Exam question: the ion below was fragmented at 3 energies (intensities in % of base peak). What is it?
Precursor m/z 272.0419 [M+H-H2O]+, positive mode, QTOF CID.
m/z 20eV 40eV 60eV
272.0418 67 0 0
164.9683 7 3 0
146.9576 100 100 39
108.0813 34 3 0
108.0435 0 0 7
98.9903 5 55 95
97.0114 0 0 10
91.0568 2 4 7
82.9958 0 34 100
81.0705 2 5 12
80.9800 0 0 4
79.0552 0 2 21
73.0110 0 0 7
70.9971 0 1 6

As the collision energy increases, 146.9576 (C4H3O2S2+) gives way to 82.9958 (C4H3S+) as the dominant ion.
1. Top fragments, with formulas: 146.9576 C4H3O2S2+, 108.0813 C7H10N+, 82.9958 C4H3S+, 81.0705 C6H9+, 79.0552 C6H7+
2. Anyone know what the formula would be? C11H15NO4S2
3. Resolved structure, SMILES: O=C(O)CC1CCC(NS(=O)(=O)c2cccs2)C1
